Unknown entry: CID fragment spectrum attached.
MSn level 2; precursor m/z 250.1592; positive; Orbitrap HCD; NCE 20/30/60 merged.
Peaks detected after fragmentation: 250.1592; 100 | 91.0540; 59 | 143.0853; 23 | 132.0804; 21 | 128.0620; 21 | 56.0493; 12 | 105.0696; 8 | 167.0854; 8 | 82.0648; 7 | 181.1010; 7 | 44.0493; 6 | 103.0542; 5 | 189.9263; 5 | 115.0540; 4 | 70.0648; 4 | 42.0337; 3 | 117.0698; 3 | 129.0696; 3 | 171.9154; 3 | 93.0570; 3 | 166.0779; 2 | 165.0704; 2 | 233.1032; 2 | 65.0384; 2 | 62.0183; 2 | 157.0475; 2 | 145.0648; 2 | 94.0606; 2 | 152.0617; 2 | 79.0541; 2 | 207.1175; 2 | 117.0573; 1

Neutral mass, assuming [M+H-H2O]+: 250.1592 + 17.0033 = 267.1625 Da.
For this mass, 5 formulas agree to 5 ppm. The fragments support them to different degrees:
C18H21NO +0.7 ppm, 93%
C8H19F2N7O +2.1 ppm, 57%
C10H25N3O3S +3.1 ppm, 23%
C15H22FNO2 -3.6 ppm, 85%
The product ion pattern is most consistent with C18H21NO (mass error +0.7 ppm, RDBE 9).
Interpretation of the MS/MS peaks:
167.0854 C13H11+, loss of C5H9N
143.0853 C11H11+, loss of C7H9N
132.0804 C9H10N+, loss of C9H10
128.0620 C10H8+, loss of C8H12N
105.0696 C8H9+, loss of C10H11N
91.0540 C7H7+, loss of C11H13N
56.0493 C3H6N+, loss of C15H14
Compound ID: Azacyclonol; molecular formula C18H21NO; SMILES OC(c1ccccc1)(c1ccccc1)C1CCNCC1
